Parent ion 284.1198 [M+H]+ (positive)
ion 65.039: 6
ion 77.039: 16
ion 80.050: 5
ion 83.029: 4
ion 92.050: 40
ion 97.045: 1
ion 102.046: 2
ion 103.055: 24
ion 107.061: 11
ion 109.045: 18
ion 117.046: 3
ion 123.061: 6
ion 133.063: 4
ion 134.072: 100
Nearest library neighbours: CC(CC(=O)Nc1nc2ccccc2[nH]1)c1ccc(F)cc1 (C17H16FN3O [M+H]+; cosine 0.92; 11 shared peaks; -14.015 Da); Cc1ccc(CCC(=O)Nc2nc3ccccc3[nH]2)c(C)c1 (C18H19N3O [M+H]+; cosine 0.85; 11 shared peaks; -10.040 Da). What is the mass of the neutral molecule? 283.1121. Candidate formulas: C18H18ClN (-0.9 ppm), C10H22ClN3O2S (+1.4 ppm), C16H14FN3O (+1.5 ppm), C13H15F2N3O2 (-2.5 ppm), C9H11F2N9 (+7.0 ppm); 22 CHNOPSFCl formulas within 10 ppm. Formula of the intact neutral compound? C16H14FN3O. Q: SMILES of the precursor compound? O=C(CCc1ccccc1F)Nc1nc2ccccc2[nH]1. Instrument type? Bruker timsTOF Pro 2. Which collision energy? 60 eV. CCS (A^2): 162.7.
